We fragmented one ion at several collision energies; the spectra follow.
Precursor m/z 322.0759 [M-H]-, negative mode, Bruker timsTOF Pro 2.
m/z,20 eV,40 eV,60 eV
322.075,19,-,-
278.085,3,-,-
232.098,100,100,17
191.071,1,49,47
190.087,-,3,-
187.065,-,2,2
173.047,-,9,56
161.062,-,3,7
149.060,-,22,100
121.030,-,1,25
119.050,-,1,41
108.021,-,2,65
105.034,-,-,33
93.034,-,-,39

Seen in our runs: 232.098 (C13H14NO3-) tops the low-energy scan, 149.060 (C9H9O2-) tops the high-energy scan.
Which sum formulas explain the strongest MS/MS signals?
232.098 C13H14NO3-, 149.060 C9H9O2-, 121.030 C7H5O2-, 119.050 C8H7O-, 108.021 C6H4O2-, 105.034 C7H5O-, 93.034 C6H5O-
Predicted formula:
C15H17NO5S
In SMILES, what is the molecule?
O=C(NC1(C(=O)O)CCSC1)c1ccc2c(c1)OCCCO2
